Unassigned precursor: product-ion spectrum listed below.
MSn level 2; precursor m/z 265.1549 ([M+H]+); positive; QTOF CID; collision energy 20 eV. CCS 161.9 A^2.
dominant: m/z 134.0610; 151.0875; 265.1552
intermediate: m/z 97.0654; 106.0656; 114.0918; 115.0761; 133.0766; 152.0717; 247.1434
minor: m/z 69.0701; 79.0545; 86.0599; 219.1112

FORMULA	C14H20N2O3
SMILES	Cc1ccc(C(=O)NC2(CCO)CCOC2)nc1C
